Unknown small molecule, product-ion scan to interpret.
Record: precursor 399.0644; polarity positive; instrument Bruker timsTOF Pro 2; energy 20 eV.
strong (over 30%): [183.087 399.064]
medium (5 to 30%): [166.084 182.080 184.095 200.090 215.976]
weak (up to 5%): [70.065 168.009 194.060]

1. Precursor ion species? [M+H]+
2. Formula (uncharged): C14H14F4N2O5S
3. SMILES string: CC1CN(S(=O)(=O)c2cc3oc(=O)[nH]c3cc2F)CC(CC(F)(F)F)O1
